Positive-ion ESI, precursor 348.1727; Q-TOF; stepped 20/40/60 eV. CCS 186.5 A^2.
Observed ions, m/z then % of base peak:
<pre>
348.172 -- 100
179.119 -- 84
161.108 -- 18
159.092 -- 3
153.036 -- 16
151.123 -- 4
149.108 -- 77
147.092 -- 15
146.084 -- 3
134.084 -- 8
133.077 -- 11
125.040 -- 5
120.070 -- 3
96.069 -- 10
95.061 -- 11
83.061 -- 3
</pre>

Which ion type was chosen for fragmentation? [M+H]+
Formula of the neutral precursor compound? C18H22FN3O3
functional_groups: amide; methoxy; benzene ring; imidazole; aryl fluoride
Annotated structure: COc1cc(C(=O)NC(c2nccn2C)C2CCOCC2)ccc1F
